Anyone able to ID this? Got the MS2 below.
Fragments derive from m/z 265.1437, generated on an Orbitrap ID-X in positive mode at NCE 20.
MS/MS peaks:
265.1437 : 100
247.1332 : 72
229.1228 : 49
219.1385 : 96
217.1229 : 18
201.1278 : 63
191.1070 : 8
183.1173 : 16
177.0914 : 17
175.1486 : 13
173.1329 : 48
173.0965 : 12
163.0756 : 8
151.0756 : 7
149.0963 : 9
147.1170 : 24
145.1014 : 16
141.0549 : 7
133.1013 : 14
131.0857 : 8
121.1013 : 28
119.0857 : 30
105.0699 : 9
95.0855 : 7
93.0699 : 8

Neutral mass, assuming [M+H]+: 265.1437 - 1.0073 = 264.1364 Da.
Candidates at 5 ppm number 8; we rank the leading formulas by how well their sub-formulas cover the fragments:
C15H20O4 +1.0 ppm, 89%
C9H21N4O3P +4.9 ppm, 38%
C16H16N4 -4.1 ppm, 36%
m/z 219.1385 fits C14H19O2+ from C15H20O4 but has no sub-formula in C9H21N4O3P.
Record: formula C15H20O4; mass accuracy +1.0 ppm; RDBE 6; chosen by fragment support.
Proposed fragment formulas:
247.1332 C15H19O3+, loss of water (H2O)
229.1228 C15H17O2+, loss of two waters (H4O2)
219.1385 C14H19O2+, loss of formic acid (or H2O + CO) (CH2O2)
217.1229 C14H17O2+, loss of CH4O2
201.1278 C14H17O+, loss of CH4O3
173.1329 C13H17+, loss of C2H4O4
147.1170 C11H15+, loss of C4H6O4
121.1013 C9H13+, loss of C6H8O4
119.0857 C9H11+, loss of C6H10O4
Result: (4R)-3-methylidene-4-[(E)-3-methyl-4-(4-methyl-5-oxooxolan-2-yl)but-2-enyl]oxolan-2-one | C15H20O4 | C=C1C(=O)OCC1CC=C(C)CC1CC(C)C(=O)O1
Class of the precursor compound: Lipids and lipid-like molecules > Prenol lipids > Terpene lactones
Best-documented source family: Asteraceae
